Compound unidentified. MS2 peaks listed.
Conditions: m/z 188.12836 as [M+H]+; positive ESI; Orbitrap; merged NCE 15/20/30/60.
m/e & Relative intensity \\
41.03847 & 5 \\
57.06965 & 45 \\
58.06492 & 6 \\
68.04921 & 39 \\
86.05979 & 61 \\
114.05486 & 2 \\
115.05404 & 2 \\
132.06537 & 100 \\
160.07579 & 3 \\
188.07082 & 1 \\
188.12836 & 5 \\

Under [M+H]+, neutral M equals 188.12836 - 1.0073 = 187.1211 Da.
C9H17NO3 is the only composition matching at 5 ppm (delta +1.3 ppm, RDBE 2).
Sub-formulas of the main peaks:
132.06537 C5H10NO3+, loss of butene (C4H8)
86.05979 C4H8NO+, loss of C5H10O2
68.04921 C4H6N+, loss of C5H12O3
58.06492 C3H8N+, loss of C6H10O3
57.06965 C4H9+, loss of C5H9NO3; butyl cation
On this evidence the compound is H-Hyp(tBu)-OH (C9H17NO3), SMILES CC(C)(C)OC1CNC(C(=O)O)C1.
